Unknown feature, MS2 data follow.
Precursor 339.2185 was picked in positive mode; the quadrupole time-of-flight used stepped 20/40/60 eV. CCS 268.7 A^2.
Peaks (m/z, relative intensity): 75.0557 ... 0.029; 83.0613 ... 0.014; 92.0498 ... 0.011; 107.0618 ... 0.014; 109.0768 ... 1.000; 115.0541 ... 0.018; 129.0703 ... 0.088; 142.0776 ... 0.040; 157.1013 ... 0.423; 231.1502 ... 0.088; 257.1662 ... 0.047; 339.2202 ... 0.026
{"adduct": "[M+H]+", "formula": "C20H26N4O", "name": "3-(1,2,2a,3,4,5-hexahydroacenaphthylen-1-yl)-1-methyl-1-[1-(1-methyl-1H-pyrazol-4-yl)ethyl]urea", "smiles": "CC(c1cnn(C)c1)N(C)C(=O)NC1CC2CCCc3cccc1c32"}
